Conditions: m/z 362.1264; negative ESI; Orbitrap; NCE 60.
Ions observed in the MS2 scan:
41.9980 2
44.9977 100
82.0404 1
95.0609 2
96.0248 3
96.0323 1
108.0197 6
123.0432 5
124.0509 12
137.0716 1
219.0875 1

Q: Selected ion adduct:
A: [M+HCOO]-
Q: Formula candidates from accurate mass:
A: C15H24FNOS2 (-0.4 ppm), C15H16FN5O2 (-1.9 ppm), C9H24ClN5O3S (-2.0 ppm), C12H22F3NO3S (+3.0 ppm); 23 CHNOPSFCl formulas within 5 ppm
Q: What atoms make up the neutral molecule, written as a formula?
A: C15H16FN5O2
Q: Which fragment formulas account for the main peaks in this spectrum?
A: 124.0509 C5H6N3O-; 123.0432 C5H5N3O-; 108.0197 C4H2N3O-
Q: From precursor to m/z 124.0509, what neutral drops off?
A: C11H11FN2O3
Q: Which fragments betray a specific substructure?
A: 41.9980 = cyanate
Q: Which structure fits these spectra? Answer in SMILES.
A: CC(=O)Nc1cnn(C2CCN(C(=O)c3ccncc3F)C2)c1
